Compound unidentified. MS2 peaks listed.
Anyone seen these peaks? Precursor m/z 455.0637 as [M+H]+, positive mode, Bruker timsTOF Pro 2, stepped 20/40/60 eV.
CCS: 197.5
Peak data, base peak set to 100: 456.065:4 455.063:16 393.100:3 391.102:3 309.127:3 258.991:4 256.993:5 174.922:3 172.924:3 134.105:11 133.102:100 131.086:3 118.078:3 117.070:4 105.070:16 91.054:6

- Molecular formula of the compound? C19H23BrN2O4S
- Total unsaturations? 9
- What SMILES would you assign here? Cc1cc(C)c(C)c(S(=O)(=O)N2CCN(C(=O)c3ccc(Br)o3)CC2)c1C
- Name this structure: 1-(5-bromofuran-2-carbonyl)-4-(2,3,5,6-tetramethylbenzenesulfonyl)piperazine
